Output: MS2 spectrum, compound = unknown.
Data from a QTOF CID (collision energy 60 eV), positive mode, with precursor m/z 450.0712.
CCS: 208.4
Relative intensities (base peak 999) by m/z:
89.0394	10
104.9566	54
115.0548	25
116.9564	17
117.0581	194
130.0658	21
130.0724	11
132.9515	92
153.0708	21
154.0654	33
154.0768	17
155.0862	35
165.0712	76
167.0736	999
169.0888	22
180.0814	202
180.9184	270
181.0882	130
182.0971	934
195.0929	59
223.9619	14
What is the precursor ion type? [M+H]+. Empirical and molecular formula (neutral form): C20H20ClN3O3S2. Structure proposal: CN(CC(=O)N1CC=C(c2c[nH]c3ccccc23)CC1)S(=O)(=O)c1ccc(Cl)s1.
